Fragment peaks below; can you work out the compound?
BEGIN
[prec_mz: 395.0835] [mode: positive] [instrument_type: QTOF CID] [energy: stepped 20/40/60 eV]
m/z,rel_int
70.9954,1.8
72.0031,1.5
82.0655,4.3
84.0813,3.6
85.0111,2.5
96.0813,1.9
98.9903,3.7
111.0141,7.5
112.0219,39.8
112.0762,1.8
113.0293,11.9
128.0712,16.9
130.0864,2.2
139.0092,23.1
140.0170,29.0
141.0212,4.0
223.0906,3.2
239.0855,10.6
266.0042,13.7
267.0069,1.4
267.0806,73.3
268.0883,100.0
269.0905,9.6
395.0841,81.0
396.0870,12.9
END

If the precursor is [M+H]+, then M = 395.0835 - 1.0073 = 394.0762 Da.
Elemental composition C18H19ClN2O4S (+2.1 ppm, RDBE 10), picked from 210 formulas within 10 ppm.
Product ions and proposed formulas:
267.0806 C12H15N2O3S+, loss of C6H5ClO
266.0042 C12H9ClNO2S+, loss of C6H11NO2
239.0855 C11H15N2O2S+, loss of C7H5ClO2
140.0170 C6H6NOS+, loss of C12H14ClNO3
128.0712 C6H10NO2+, loss of C12H10ClNO2S
113.0293 C5H7NS+, loss of C13H13ClNO4
112.0219 C5H6NS+, loss of C13H14ClNO4
Fragmentation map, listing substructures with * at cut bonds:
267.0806 *Cc1nc(C)c(C(=O)N2CCC(C)(C(=O)O)C2)s1
266.0042 *C(=O)c1sc(COc2ccc(Cl)cc2)nc1C
239.0855 *OCc1nc(C)c(C(=O)N2CCC(*)(C)C2)s1
140.0170 *Cc1nc(C)c(C(*)=O)s1
Structure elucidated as Cc1nc(COc2ccc(Cl)cc2)sc1C(=O)N1CCC(C)(C(=O)O)C1; its formula is C18H19ClN2O4S.
